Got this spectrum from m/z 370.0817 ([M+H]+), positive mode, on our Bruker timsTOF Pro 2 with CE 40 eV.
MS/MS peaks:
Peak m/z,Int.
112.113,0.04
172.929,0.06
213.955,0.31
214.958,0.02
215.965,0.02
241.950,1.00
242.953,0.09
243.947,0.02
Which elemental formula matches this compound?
C16H20ClN3OS2
Annotation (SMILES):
Cc1nc(-c2ccc(Cl)s2)sc1C(=O)N1CCCC(C(C)N)C1
